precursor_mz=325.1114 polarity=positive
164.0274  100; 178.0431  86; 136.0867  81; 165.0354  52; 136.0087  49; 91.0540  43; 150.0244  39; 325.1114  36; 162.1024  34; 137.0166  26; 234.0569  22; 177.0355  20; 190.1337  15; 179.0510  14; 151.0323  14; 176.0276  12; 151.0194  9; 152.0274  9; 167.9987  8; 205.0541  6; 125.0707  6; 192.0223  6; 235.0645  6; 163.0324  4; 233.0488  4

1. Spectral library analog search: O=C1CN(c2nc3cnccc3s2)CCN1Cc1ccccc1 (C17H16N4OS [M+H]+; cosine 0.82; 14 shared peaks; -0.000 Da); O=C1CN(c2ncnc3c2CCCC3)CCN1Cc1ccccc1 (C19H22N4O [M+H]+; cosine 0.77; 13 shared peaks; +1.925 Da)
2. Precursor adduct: [M+H]+
3. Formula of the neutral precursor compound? C17H16N4OS
4. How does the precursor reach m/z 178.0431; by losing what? C9H9NO
5. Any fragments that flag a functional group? 91.0540 = benzyl/tropylium
6. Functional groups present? lactam; benzene ring; piperazine; thiophene; pyrimidine
7. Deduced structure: O=C1CN(c2ncnc3ccsc23)CCN1Cc1ccccc1
8. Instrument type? Orbitrap ID-X
9. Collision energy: NCE 60%
